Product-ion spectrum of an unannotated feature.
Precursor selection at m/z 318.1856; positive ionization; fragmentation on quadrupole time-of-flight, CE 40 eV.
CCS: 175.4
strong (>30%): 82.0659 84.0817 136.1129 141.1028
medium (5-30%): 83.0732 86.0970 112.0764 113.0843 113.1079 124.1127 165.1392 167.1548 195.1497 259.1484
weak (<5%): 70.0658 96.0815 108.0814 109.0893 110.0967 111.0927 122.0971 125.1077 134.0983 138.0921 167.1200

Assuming [M+H]+, subtracting the adduct gives 318.1856 - 1.0073 = 317.1783 Da for the neutral.
Taking C14H27N3O3S from the 21 candidates at 10 ppm (+3.2 ppm error, RDBE 3).
Major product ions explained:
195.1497 C11H19N2O+, loss of C3H9NO2S
141.1028 C7H13N2O+, loss of C7H15NO2S
136.1129 C9H14N+, loss of C5H14N2O3S
84.0817 C5H10N+, loss of C9H18N2O3S; tetrahydropyridinium (piperidine type)
82.0659 C5H8N+, loss of C9H20N2O3S
The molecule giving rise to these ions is CCS(=O)(=O)N(C)C1CCN(C2CCCN(C)C2=O)CC1 (C14H27N3O3S).
